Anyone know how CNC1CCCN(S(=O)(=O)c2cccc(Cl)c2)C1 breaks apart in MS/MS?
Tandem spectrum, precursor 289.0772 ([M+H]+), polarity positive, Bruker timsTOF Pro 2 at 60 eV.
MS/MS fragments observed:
74.016 6 C6H2+
75.024 17 C6H3+
84.984 2
111.000 100 C6H4Cl+
139.006 3
